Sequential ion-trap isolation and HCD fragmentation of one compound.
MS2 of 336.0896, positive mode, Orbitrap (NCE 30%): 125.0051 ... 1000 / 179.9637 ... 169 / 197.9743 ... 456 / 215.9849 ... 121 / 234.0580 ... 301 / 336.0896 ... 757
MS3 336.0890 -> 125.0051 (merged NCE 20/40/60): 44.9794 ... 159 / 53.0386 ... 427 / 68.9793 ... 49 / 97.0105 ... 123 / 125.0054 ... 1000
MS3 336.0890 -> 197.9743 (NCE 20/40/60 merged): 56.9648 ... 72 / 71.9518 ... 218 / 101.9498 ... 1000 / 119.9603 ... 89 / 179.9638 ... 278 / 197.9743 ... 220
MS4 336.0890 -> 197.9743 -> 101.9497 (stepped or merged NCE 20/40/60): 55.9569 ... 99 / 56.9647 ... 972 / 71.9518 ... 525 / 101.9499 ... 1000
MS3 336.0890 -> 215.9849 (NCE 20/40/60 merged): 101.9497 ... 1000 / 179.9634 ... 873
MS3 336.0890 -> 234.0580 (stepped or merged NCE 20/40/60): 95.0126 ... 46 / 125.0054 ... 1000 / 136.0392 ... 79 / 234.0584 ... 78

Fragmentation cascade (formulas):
C15H15N5NaOS+ -(C9H10N5Na)-> C6H5OS+
Ionization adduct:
[M+Na]+
Write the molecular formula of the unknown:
C15H15N5OS
Annotated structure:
O=C(Cc1ccsc1)NCCn1ccc(-c2cnccn2)n1
